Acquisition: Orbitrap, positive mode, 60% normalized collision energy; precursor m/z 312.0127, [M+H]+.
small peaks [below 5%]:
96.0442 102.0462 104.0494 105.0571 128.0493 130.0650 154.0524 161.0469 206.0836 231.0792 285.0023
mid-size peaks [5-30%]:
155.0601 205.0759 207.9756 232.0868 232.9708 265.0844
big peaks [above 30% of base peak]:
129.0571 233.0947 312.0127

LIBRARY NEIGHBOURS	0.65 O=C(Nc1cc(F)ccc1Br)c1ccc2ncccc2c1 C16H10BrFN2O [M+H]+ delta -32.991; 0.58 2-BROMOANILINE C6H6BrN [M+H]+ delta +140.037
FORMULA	C15H10BrN3
SMILES	Brc1cc(-c2ccccn2)nc(-c2ccccn2)c1
NAME	4'-Bromo-2,2':6',2''-terpyridine
